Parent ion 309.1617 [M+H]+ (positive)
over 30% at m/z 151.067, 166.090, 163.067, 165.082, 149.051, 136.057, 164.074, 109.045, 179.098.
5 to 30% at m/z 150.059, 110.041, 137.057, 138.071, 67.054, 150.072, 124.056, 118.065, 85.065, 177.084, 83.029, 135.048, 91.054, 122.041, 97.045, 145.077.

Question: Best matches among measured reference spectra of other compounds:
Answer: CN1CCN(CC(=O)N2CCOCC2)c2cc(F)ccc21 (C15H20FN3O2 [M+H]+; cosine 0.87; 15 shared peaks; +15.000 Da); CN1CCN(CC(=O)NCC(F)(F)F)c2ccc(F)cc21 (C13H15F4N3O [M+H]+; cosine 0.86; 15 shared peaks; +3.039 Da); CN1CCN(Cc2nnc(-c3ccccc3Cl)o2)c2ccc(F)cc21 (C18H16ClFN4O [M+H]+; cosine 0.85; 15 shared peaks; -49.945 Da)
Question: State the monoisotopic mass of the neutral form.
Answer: 308.1536
Question: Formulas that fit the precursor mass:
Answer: C9H21FN8OS (+0.4 ppm), C16H21FN2O3 (+2.6 ppm), C16H24N2O2S (-4.6 ppm), C10H22FN6O2P (+6.0 ppm), C14H29O3PS (-10.0 ppm); 28 CHNOPSFCl formulas within 10 ppm
Question: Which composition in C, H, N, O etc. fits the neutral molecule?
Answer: C16H21FN2O3
Question: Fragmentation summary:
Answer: 166.090 C9H11FN2+, 165.082 C9H10FN2+, 164.074 C9H9FN2+, 163.067 C9H8FN2+, 151.067 C8H8FN2+, 149.051 C8H6FN2+, 136.057 C8H7FN+, 109.045 C7H6F+
Question: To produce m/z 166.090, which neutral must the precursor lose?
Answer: C7H11O3
Question: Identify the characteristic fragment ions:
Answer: 109.045 = fluorobenzyl
Question: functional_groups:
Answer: amide, aniline nitrogen, benzene ring, aryl fluoride
Question: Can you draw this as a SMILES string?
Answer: C1(COCC(=O)N2CCN(C)c3cc(F)ccc32)CCCO1
Question: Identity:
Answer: 1-(6-fluoro-4-methyl-1,2,3,4-tetrahydroquinoxalin-1-yl)-2-[(oxolan-2-yl)methoxy]ethan-1-one
Question: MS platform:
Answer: Bruker timsTOF Pro 2
Question: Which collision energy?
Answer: 60 eV
Question: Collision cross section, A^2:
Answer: 170.7
